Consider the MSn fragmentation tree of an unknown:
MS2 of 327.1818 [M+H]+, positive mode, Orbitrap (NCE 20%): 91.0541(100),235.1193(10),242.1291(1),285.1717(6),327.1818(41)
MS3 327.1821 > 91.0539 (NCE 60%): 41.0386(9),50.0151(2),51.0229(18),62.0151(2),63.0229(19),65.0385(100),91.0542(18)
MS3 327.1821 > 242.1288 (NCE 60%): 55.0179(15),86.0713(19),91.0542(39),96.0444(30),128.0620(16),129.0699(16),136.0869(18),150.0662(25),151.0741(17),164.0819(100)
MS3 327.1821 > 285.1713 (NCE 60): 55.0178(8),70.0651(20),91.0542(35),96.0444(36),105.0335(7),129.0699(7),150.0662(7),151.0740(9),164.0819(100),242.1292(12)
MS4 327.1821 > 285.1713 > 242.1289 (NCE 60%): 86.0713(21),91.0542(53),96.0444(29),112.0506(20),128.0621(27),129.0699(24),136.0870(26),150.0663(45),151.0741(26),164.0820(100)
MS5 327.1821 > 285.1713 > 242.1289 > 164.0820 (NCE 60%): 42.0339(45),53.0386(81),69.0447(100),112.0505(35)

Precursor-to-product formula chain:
C18H23N4O2+ -(C11H16N4O2)-> C7H7+
C18H23N4O2+ -(C4H7NO)-> C14H16N3O+
C18H23N4O2+ -(C2H2O)-> C16H21N4O+ -(C2H5N)-> C14H16N3O+ -(C6H6)-> C8H10N3O+
Q: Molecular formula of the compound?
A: C18H22N4O2
Q: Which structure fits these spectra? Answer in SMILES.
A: CC(=O)N1CCN(c2nc(C)cc(OCc3ccccc3)n2)CC1
